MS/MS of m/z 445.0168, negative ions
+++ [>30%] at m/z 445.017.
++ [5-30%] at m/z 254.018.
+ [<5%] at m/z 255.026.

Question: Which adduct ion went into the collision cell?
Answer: [M-H]-
Question: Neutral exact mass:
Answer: 446.0240
Question: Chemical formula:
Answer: C17H16F2N2O4S3
Question: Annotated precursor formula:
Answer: C17H15F2N2O4S3-
Question: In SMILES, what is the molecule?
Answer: CCCS(=O)(=O)c1nc2ccc(NS(=O)(=O)Cc3cc(F)cc(F)c3)cc2s1
Question: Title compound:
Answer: 1-(3,5-DIFLUOROPHENYL)-N-[2-(PROPANE-1-SULFONYL)-1,3-BENZOTHIAZOL-6-YL]METHANESULFONAMIDE
Question: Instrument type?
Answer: Orbitrap ID-X
Question: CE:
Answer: NCE 20
